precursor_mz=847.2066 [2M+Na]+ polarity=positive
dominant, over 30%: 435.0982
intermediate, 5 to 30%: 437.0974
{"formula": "C21H20N2O5S", "precursor_ion": "C42H40N4NaO10S2+", "instrument": "Bruker timsTOF Pro 2", "collision_energy": "stepped 20/40/60 eV", "ccs": "265.9"}
